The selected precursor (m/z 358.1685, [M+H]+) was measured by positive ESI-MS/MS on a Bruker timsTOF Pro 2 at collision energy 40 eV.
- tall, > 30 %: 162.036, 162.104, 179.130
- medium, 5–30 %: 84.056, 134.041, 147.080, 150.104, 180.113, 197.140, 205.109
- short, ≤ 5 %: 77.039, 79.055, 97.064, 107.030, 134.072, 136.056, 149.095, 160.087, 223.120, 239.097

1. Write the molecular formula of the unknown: C18H20FN5O2
2. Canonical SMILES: Cn1cnnc1C1CC(O)C(CNC(=O)c2cc3cc(F)ccc3[nH]2)C1
